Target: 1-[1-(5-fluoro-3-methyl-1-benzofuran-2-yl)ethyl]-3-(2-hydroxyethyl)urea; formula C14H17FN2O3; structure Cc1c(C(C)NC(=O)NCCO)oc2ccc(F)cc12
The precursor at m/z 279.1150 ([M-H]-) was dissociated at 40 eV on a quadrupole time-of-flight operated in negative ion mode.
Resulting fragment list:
151.057:100[C9H8FO-] 123.059:18 192.084:12[C11H11FNO-] 123.054:10 141.066:10 176.053:6[C10H7FNO-] 95.026:4 111.027:4
